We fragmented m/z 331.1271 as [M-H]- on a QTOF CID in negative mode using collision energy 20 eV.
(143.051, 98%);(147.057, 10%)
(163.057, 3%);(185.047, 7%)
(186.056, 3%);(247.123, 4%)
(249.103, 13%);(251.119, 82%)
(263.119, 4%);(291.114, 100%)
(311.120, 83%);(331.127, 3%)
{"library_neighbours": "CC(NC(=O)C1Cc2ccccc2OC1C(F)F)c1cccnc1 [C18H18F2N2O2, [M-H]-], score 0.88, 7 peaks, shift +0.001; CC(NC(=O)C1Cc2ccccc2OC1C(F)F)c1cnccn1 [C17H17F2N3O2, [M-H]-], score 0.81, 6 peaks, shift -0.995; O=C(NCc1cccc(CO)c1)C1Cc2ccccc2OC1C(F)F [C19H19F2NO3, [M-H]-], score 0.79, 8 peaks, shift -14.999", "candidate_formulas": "C13H21F5N2S (-0.6 ppm), C18H18F2N2O2 (+2.2 ppm), C10H22F2N4O4S (+4.2 ppm), C24H16N2 (+9.1 ppm), C16H17F5N2 (+9.6 ppm); 62 CHNOPSFCl formulas within 10 ppm", "formula": "C18H18F2N2O2", "fragments": "311.120 C18H16FN2O2-; 291.114 C18H15N2O2-; 251.119 C16H15N2O-; 249.103 C16H13N2O-; 143.051 C10H7O-", "rdbe": "10", "groups": "amide; benzene ring; pyridine", "smiles": "Cc1ccnc(CNC(=O)C2Cc3ccccc3OC2C(F)F)c1", "name": "rac-(2R,3R)-2-(difluoromethyl)-N-[(4-methylpyridin-2-yl)methyl]-3,4-dihydro-2H-1-benzopyran-3-carboxamide"}
